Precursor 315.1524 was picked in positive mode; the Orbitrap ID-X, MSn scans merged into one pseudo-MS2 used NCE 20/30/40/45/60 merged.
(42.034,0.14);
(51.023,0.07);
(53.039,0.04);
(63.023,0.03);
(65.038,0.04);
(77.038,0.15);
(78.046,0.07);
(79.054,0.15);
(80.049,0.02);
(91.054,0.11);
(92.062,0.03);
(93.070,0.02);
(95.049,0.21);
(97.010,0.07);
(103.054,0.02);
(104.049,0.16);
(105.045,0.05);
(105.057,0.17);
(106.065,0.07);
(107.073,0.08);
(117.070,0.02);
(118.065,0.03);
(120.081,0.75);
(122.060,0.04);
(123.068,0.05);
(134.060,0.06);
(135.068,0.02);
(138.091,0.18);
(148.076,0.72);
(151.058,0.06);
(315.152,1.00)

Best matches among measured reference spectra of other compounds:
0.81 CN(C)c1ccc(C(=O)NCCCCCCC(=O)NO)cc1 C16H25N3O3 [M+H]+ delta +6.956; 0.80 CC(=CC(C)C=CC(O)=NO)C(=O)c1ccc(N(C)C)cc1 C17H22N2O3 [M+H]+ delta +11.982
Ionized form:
[M+H]+
Suggest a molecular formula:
C18H22N2OS
Compound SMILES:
CN(C)c1cccc(C(=O)N2CCC(c3ccsc3)CC2)c1
